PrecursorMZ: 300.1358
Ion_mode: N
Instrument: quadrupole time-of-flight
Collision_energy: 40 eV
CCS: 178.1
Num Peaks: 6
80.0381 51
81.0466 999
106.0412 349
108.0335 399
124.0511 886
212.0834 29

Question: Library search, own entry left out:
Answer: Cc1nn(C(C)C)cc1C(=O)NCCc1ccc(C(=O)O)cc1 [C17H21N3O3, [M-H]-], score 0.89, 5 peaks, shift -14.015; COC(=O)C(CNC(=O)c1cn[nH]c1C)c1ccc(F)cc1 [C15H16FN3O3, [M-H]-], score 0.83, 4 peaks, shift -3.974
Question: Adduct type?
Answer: [M-H]-
Question: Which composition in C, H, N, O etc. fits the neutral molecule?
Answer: C16H19N3O3
Question: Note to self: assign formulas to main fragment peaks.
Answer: 124.0511 C5H6N3O-; 108.0335 C5H4N2O-; 106.0412 C5H4N3-; 81.0466 C4H5N2-; 80.0381 C4H4N2-
Question: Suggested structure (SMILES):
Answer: COC(=O)C(C)C(NC(=O)c1cn[nH]c1C)c1ccccc1
